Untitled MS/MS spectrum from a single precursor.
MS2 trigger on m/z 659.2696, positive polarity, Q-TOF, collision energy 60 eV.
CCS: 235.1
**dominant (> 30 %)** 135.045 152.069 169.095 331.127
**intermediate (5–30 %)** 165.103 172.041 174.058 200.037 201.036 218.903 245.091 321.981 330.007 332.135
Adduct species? [2M+Na]+. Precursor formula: C28H40F4N4NaO8+. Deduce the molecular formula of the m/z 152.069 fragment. C6H11NNaO2+. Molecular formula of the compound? C14H20F2N2O4. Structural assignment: CC1(CNC(=O)N2CC3COCC3(C(=O)O)C2)CC(F)(F)C1.
